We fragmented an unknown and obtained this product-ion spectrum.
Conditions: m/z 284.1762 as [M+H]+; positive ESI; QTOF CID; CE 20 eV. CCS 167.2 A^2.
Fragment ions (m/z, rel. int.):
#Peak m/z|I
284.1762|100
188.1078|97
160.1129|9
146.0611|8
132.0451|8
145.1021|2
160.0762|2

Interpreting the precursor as [M+H]+ gives M = 284.1762 - 1.0073, i.e. 283.1689 Da.
The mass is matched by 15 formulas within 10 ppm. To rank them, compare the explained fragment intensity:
C9H23ClFN7 +0.6 ppm, 100%
C17H21N3O +1.6 ppm, 100%
C7H19F2N9O +3.0 ppm, 100%
C10H26N3O4P +10.0 ppm, 86%
Coverage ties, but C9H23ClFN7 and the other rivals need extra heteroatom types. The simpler C17H21N3O is right (+1.6 ppm; RDBE 9).
What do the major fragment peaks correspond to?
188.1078 C12H14NO+, loss of C5H8N2
160.1129 C11H14N+, loss of C6H8N2O
146.0611 C9H8NO+, loss of C8H14N2
132.0451 C8H6NO+, loss of C9H16N2
Note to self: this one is Cc1cc(C)n(Cc2cccc(NC(=O)C3CC3C)c2)n1, C17H21N3O.
